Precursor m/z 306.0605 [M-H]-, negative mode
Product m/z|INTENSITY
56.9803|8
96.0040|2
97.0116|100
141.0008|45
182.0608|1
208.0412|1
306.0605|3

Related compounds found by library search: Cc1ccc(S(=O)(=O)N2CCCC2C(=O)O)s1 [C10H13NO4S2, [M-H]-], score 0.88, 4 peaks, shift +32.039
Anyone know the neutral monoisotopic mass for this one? 307.0678
Candidate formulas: C15H14FNO3S (-0.2 ppm), C13H8F3N5O (-1.0 ppm), C10H17F4NOS2 (-3.2 ppm), C15H12ClF2N3 (-3.3 ppm), C10H9N7O5 (+4.1 ppm); 30 CHNOPSFCl formulas within 5 ppm
Formula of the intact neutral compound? C15H14FNO3S
Key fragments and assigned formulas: 97.0116 C5H5S-
Predicted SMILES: Cc1ccc(C(=O)OCC(=O)Nc2ccc(C)c(F)c2)s1
Instrument: Orbitrap ID-X, MSn scans merged into one pseudo-MS2
Collision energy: merged NCE 20/30/40/60
